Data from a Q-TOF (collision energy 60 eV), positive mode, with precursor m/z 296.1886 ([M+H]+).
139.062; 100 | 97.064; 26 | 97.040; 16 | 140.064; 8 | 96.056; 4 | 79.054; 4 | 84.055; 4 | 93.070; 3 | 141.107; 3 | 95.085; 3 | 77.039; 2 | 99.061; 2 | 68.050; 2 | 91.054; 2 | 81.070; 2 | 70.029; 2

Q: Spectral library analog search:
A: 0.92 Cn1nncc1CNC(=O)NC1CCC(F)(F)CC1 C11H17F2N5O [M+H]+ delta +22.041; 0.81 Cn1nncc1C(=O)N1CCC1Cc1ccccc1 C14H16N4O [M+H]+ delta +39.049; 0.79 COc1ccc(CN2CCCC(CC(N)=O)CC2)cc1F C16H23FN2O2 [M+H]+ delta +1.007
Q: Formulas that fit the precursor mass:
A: C14H22FN5O (+1.6 ppm), C11H23F2N5O2 (-2.2 ppm), C14H25N5S (-5.9 ppm); 13 CHNOPSFCl formulas within 10 ppm
Q: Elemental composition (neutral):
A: C14H22FN5O
Q: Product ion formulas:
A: 139.062 C5H7N4O+, 96.056 C4H6N3+, 93.070 C7H9+, 84.055 C3H6N3+, 79.054 C6H7+
Q: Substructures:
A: urea; piperidine; pyrrolidine
Q: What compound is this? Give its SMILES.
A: Cn1nncc1CNC(=O)N1C2CCC1CC(CCF)C2
